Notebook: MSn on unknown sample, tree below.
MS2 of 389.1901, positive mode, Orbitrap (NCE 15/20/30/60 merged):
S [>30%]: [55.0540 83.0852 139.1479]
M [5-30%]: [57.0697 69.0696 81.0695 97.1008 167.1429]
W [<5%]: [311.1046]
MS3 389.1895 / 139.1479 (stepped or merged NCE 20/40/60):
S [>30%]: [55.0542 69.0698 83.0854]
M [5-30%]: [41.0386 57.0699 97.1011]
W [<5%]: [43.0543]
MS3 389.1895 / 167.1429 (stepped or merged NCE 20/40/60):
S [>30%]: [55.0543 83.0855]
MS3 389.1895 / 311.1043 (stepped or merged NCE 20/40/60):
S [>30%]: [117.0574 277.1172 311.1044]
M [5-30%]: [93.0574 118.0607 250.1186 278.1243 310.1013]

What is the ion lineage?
C21H29N2O3S+, minus C11H10N2O3S gives C10H19+
C21H29N2O3S+, minus C10H10N2O2S gives C11H19O+
How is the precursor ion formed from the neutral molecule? [M+H]+
What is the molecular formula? C21H28N2O3S
Putative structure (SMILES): CCCCC1CCC(C(=O)NNS(=O)(=O)c2ccc3ccccc3c2)CC1
Title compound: 4-butyl-N'-naphthalen-2-ylsulfonylcyclohexane-1-carbohydrazide
